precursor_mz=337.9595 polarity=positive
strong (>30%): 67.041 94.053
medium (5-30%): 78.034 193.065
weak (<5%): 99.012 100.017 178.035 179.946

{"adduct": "[M+H]+", "formula": "C12H8BrN3O2S", "smiles": "N#Cc1ccc(S(=O)(=O)Nc2ccccn2)cc1Br", "instrument": "Bruker timsTOF Pro 2", "collision_energy": "60 eV", "ccs": "168.7"}
